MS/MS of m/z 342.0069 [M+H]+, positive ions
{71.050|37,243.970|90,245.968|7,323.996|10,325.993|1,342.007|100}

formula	C10H11BrF3N3O2
fragments	323.996 C10H10BrF3N3O+; 243.970 C5H6BrF3N3+; 71.050 C4H7O+
smiles	O=C(Nc1nn(CC(F)(F)F)cc1Br)C1CCCO1
instrument	Bruker timsTOF Pro 2
collision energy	20 eV
ccs	159.8
